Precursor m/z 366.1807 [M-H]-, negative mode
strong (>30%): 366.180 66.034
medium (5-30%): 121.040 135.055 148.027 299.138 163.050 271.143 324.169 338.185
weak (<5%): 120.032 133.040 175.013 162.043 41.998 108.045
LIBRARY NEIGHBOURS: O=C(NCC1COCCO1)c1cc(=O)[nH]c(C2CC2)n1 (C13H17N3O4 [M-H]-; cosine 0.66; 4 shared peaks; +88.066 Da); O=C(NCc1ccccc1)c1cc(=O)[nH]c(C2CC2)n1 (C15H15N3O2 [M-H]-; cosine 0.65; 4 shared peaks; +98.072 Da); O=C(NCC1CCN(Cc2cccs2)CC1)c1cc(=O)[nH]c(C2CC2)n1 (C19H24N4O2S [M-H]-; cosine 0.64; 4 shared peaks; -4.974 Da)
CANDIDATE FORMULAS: C14H30N3O6P (+2.1 ppm), C17H29F3NO2P (-2.2 ppm), C17H29N5S2 (+4.2 ppm), C21H25N3O3 (-4.4 ppm); 25 CHNOPSFCl formulas within 5 ppm
FORMULA: C21H25N3O3
FRAGMENTS: 299.138 C17H19N2O3-, 148.027 C7H4N2O2-, 135.055 C7H7N2O-, 121.040 C6H5N2O-, 66.034 C4H4N-
GROUPS: amide; lactam; benzene ring
SMILES: O=C(CC1(Cn2cccc2)CCCCC1)Nc1ccc2c(c1)OCC(=O)N2
INSTRUMENT: Orbitrap ID-X
COLLISION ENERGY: stepped or merged NCE 20/45/60
